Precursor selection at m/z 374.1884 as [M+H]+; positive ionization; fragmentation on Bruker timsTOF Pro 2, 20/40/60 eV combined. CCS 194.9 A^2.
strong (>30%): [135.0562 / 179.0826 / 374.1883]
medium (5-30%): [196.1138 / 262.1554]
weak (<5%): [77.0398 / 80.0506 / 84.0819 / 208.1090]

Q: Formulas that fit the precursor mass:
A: C13H24FN9OS (+0.7 ppm), C15H28ClN7S (-1.1 ppm), C20H24FN3O3 (+2.6 ppm), C17H29Cl2N5 (+3.0 ppm), C19H32ClNO2S (-8.3 ppm); 67 CHNOPSFCl formulas within 10 ppm
Q: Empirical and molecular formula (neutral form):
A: C20H24FN3O3
Q: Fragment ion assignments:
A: 262.1554 C14H20N3O2+, 196.1138 C11H15FNO+, 84.0819 C5H10N+
Q: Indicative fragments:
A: 84.0819 = tetrahydropyridinium (piperidine type)
Q: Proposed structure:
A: CC1Cc2c(C(=O)N3CCC(Oc4ccc(F)cc4)CC3)n[nH]c2C(C)O1
